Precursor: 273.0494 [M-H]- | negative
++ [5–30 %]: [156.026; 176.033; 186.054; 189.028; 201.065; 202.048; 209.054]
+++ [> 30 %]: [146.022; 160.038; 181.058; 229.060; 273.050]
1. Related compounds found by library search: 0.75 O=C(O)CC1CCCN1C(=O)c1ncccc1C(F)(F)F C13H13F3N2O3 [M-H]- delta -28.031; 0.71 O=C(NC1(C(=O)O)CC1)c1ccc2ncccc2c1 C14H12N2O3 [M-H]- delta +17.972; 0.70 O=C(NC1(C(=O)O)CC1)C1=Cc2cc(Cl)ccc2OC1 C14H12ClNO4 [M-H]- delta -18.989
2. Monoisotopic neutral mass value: 274.0565
3. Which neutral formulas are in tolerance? C11H9F3N2O3 (+0.5 ppm), C15H12FO2P (+2.9 ppm), C13H10N2O5 (-8.4 ppm); 43 CHNOPSFCl formulas within 10 ppm
4. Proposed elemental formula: C11H9F3N2O3
5. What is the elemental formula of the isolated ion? C11H8F3N2O3-
6. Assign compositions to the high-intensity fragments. 229.060 C10H8F3N2O-, 201.065 C9H8F3N2-, 189.028 C7H4F3N2O-, 181.058 C9H7F2N2-, 176.033 C7H5F3NO-, 156.026 C7H4F2NO-, 146.022 C6H3F3N-
7. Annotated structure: O=C(NC1(C(=O)O)CC1)c1ccc(C(F)(F)F)cn1
8. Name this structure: 1-[5-(trifluoromethyl)pyridine-2-amido]cyclopropane-1-carboxylic acid
9. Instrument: Bruker timsTOF Pro 2
10. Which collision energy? 20 eV
11. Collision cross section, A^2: 160.9
